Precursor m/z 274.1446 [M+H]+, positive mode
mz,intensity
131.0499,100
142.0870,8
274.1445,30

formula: C16H19NO3
smiles: N1(Cc2coc3ccccc23)CC(C)C(C)(C(=O)O)C1
instrument: Bruker timsTOF Pro 2
collision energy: 20 eV
ccs: 163.0
